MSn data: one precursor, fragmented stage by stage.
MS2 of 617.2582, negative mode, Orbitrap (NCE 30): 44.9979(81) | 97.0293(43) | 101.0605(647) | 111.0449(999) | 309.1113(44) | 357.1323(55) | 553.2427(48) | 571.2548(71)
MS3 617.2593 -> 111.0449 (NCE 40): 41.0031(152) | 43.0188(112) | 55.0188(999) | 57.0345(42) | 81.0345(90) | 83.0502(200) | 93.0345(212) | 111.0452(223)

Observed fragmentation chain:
C32H41O12- -(C26H34O10)-> C6H7O2-
Precursor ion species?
[M+HCOO]-
MolecularFormula:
C31H40O10
What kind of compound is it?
Lipids and lipid-like molecules > Prenol lipids > Triterpenoids
Structure, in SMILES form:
CCC(C)C(=O)OC1CC(O)C23C4OCC5(C(O)CC2C1(C)C(O)O4)C3C(=O)CC1(C)C(c2ccoc2)CC2OC215
